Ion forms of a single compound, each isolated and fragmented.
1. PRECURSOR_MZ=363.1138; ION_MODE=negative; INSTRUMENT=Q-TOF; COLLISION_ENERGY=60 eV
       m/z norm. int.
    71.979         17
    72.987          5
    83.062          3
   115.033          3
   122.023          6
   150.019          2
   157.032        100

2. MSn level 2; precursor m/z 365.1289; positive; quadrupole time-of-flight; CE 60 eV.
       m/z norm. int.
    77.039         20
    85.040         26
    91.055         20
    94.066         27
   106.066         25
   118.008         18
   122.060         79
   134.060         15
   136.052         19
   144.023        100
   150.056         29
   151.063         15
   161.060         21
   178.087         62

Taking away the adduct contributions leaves 364.1211 from 363.1138 as [M-H]-, 364.1216 from 365.1289 as [M+H]+.
1. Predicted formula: C16H20N4O4S
2. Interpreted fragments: from the [M-H]- precursor, 122.023 C6H4NO2-
3. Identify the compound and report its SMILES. CCCn1c(O)nnc1SC(C)C(=O)Nc1ccc2c(c1)OCCO2
